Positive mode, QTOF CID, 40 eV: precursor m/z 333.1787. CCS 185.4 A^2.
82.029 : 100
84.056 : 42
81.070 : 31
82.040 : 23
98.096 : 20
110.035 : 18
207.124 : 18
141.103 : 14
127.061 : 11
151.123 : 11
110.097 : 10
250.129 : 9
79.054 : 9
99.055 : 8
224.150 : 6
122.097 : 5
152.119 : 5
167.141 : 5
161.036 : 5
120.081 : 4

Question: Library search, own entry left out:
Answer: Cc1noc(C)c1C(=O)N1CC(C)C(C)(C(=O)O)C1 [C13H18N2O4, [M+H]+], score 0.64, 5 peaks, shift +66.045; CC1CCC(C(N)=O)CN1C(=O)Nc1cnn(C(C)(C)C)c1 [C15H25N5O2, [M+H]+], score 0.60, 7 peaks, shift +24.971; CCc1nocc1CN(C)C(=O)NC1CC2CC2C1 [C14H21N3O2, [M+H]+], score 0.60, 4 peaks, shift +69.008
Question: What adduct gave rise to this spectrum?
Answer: [M+H]+
Question: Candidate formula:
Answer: C14H20N8O2
Question: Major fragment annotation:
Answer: 98.096 C6H12N+, 84.056 C3H6N3+, 82.040 C3H4N3+, 82.029 C4H4NO+, 81.070 C6H9+
Question: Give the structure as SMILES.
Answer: Cn1nncc1C(=O)NC1CCCCC1NC(=O)c1cnnn1C
